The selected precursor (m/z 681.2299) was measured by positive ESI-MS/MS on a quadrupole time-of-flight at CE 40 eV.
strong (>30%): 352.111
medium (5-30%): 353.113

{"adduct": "[2M+Na]+", "neutral_mass": "329.1198", "formula": "C17H19N3O2S", "rdbe": "10"}
